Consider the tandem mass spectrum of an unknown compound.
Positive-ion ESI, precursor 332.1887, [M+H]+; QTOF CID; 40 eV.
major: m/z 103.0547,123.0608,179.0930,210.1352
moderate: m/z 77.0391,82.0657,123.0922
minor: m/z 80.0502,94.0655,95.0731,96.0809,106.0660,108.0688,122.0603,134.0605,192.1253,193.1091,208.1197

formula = C17H22FN5O
smiles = CNC(=O)c1nc(C2CCN(C(C)c3ccccc3F)CC2)n[nH]1
